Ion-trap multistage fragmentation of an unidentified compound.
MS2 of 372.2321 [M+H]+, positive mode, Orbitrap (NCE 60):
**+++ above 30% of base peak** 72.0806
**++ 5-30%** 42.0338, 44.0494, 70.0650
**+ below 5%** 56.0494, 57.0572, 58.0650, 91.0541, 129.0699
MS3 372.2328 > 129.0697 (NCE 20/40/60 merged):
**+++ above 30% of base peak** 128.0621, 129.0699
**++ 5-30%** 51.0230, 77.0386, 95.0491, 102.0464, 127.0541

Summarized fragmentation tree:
C26H30NO+ -(C16H21NO)-> C10H9+
Question: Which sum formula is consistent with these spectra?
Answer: C26H29NO
Question: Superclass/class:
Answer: Phenylpropanoids and polyketides / Stilbenes
Question: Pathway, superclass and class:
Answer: Shikimates and Phenylpropanoids; Flavonoids; Chalcones
Question: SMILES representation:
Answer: c1(OCCN(C)C)ccc(C(=C(CC)c2ccccc2)c2ccccc2)cc1
Question: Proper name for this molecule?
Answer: tamoxifen
